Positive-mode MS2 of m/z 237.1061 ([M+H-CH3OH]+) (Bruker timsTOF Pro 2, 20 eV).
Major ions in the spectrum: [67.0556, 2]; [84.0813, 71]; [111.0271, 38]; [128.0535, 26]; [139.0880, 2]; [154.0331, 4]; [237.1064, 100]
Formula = C13H20N2O2S
Groups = methoxy, urea, thiophene
Smiles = COC1(CNC(=O)NCCc2ccsc2)CCC1
Name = 3-[(1-methoxycyclobutyl)methyl]-1-[2-(thiophen-3-yl)ethyl]urea
